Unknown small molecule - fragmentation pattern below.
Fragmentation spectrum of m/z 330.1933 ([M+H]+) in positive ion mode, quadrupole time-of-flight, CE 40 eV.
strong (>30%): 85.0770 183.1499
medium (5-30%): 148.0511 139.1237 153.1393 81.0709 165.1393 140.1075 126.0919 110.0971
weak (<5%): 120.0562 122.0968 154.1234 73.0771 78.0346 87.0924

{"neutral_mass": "329.1852", "precursor_ion": "C17H24N5O2+", "fragments": "183.1499 C10H19N2O+, 165.1393 C10H17N2+, 153.1393 C9H17N2+, 148.0511 C7H6N3O+, 140.1075 C8H14NO+, 139.1237 C8H15N2+, 85.0770 C4H9N2+, 81.0709 C6H9+", "formula": "C17H23N5O2", "smiles": "C1CC2(CCNCCN2Cc2nc(-c3ccccn3)no2)CCO1", "name": "7-{[3-(pyridin-2-yl)-1,2,4-oxadiazol-5-yl]methyl}-3-oxa-7,10-diazaspiro[5.6]dodecane"}
